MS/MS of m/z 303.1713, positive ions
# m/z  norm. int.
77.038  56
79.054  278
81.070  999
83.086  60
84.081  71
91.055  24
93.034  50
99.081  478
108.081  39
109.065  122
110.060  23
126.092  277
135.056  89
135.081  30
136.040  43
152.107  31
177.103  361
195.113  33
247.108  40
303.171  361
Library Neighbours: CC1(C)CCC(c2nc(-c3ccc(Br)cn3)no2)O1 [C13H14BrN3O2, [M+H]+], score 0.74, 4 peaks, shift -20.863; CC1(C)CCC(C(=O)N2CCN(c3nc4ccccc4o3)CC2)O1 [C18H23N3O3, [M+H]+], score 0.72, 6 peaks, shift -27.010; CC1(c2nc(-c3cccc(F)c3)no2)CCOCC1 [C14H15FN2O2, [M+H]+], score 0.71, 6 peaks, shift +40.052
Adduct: [M+H]+
Neutral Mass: 302.1630
Candidate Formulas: C17H22N2O3 (+3.2 ppm), C12H23ClN6O (+6.1 ppm), C11H23N6O2P (+6.7 ppm); 22 CHNOPSFCl formulas within 10 ppm
Formula: C17H22N2O3
Fragments: 177.103 C10H13N2O+; 99.081 C6H11O+; 81.070 C6H9+
Smiles: CC1(C)CCC(c2nc(-c3cccc(OCCC)c3)no2)O1
Name: 5-(5,5-dimethyloxolan-2-yl)-3-(3-propoxyphenyl)-1,2,4-oxadiazole
Instrument: Bruker timsTOF Pro 2
Collision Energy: stepped 20/40/60 eV
Ccs: 178.9
